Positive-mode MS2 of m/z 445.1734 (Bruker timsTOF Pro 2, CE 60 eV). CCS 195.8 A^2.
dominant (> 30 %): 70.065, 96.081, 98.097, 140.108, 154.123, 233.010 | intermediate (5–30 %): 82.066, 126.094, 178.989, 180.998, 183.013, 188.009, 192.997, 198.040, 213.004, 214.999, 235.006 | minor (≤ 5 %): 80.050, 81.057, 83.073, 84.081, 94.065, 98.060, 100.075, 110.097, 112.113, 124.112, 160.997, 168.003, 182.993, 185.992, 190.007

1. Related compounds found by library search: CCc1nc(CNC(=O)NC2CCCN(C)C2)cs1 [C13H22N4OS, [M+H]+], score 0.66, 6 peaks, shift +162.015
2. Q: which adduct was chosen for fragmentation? [M+H]+
3. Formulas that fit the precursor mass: C19H26F6N2OS (-2.0 ppm), C19H24ClF3N6O (+2.0 ppm), C23H28ClF3O3 (-4.0 ppm), C17H31F6O2PS (-5.7 ppm), C18H31ClF6OS (-6.1 ppm); 223 CHNOPSFCl formulas within 10 ppm
4. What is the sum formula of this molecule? C19H24ClF3N6O
5. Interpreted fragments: 154.123 C9H16NO+; 140.108 C8H14NO+; 126.094 C7H12NO+; 112.113 C7H14N+; 98.097 C6H12N+; 96.081 C6H10N+; 82.066 C5H8N+; 70.065 C4H8N+
6. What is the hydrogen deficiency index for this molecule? 9
7. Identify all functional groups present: tertiary amine; benzene ring; piperidine; morpholine; trifluoromethyl; aryl chloride
8. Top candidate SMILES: CC1COCCN1C1CCN(Cc2nnnn2-c2ccc(Cl)cc2C(F)(F)F)CC1
